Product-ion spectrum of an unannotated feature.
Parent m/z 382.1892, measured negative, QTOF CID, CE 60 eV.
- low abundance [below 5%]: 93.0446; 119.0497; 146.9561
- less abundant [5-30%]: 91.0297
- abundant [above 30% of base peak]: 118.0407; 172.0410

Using [M+HCOO]-, the arithmetic 382.1892 - 44.9982 gives 337.1910 Da for M.
22 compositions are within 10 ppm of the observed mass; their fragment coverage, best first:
C16H24FN5O2 -1.2 ppm, 99%
C19H23N5O +2.2 ppm, 99%
C17H28N3O2P -2.7 ppm, 99%
C16H27N5OS -7.8 ppm, 99%
C18H28ClN3O -3.2 ppm, 68%
Coverage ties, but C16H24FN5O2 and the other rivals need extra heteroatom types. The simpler C19H23N5O is right (+2.2 ppm; RDBE 11).
Product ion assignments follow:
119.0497 C8H7O-, loss of C12H17N5O2
118.0407 C6H4N3-, loss of C14H20N2O3
93.0446 C5H5N2-, loss of C15H19N3O3
The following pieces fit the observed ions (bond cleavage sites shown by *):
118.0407 *c1nnc2ccccn12
Match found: C19H23N5O / Cc1ccc(CNC(=O)NC(c2nnc3ccccn23)C(C)C)cc1
This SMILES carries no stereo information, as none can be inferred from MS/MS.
